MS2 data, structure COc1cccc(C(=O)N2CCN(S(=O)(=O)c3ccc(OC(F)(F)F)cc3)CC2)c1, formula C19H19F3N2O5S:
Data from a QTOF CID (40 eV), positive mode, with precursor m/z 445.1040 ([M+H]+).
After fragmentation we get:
peakList = [(77.0388, 7, "C6H5+"), (92.0259, 3, "C6H4O+"), (107.0494, 21, "C7H7O+"), (135.0446, 100, "C8H7O2+")]
CCS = 202.3
